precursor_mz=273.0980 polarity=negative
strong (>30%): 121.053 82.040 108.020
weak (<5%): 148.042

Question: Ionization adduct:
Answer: [M-H]-
Question: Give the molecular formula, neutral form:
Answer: C13H14N4O3
Question: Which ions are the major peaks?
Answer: 148.042 C8H6NO2-; 108.020 C4H2N3O-; 82.040 C3H4N3-
Question: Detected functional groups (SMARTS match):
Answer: amide; methoxy; benzene ring; pyrazole
Question: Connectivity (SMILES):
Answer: COc1ccc(C)cc1NC(=O)C(=O)Nc1cc[nH]n1
Question: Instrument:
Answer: Bruker timsTOF Pro 2
Question: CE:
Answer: 40 eV
Question: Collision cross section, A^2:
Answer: 175.5
